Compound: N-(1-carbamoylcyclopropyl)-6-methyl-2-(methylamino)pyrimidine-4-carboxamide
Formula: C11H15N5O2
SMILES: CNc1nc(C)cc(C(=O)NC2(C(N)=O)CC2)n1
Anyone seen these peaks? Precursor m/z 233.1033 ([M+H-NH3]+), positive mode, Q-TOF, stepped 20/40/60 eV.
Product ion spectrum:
• 78.035,3 C5H4N+
• 80.051,4
• 81.045,13 C4H5N2+
• 95.061,22 C5H7N2+
• 122.072,33 C6H8N3+
• 123.080,4
• 135.054,2 C7H7N2O+
• 149.071,5
• 164.083,6
• 191.093,3 C9H11N4O+
• 205.109,100 C10H13N4O+
• 233.104,5 C11H13N4O2+
